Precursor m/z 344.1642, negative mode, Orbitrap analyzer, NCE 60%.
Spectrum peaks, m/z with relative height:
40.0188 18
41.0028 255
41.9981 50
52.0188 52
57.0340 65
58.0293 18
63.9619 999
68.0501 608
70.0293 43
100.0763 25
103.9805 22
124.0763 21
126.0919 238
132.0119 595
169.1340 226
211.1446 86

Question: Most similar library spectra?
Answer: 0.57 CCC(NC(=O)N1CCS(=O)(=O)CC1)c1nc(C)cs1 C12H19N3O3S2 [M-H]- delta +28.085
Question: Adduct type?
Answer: [M-H]-
Question: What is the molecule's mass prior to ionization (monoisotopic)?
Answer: 345.1722
Question: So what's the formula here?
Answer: C15H27N3O4S
Question: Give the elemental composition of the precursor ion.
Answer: C15H26N3O4S-
Question: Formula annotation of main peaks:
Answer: 132.0119 C4H6NO2S-, 126.0919 C7H12NO-, 68.0501 C4H6N-, 63.9619 O2S-, 41.0028 C2HO-
Question: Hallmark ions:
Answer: 41.9981 = cyanate
Question: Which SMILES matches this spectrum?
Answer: CC(C)N1C(=O)CN(C(=O)CC2(C)CCS(=O)(=O)N2)CC1(C)C
